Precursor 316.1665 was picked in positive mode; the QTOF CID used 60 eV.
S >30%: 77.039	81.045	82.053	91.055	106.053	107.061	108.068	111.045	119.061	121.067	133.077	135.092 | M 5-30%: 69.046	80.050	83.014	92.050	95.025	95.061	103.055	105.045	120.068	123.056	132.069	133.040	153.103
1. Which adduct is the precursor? [M+H]+
2. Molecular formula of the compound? C17H21N3O3
3. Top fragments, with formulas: 133.077 C8H9N2+; 121.067 C8H9O+; 108.068 C6H8N2+; 107.061 C6H7N2+; 81.045 C4H5N2+
4. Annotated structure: O=C(NCc1cccc(CO)c1)C1CCCOC1c1ncc[nH]1
